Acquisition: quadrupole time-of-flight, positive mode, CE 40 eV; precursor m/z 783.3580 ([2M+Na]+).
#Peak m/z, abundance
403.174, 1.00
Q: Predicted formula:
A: C21H24N4O3
Q: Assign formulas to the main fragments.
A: 403.174 C21H24N4NaO3+
